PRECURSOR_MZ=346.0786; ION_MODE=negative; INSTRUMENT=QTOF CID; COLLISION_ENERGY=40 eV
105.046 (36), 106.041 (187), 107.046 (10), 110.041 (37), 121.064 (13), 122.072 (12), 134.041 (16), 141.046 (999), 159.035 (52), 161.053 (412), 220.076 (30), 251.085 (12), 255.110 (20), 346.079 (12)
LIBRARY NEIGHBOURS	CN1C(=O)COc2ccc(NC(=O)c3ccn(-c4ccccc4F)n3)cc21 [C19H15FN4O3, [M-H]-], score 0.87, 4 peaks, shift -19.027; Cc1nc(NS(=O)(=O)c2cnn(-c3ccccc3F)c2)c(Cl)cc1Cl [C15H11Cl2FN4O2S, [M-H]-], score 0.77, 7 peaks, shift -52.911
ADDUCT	[M-H]-
CANDIDATE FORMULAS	C10H17F3N3O5P (+0.2 ppm), C15H14FN5O2S (+1.9 ppm), C11H22FNO6S2 (-4.0 ppm), C22H15ClFN (-5.3 ppm); 85 CHNOPSFCl formulas within 10 ppm
FORMULA	C15H14FN5O2S
SMILES	Cc1cc(C)nc(NS(=O)(=O)c2cnn(-c3ccccc3F)c2)n1
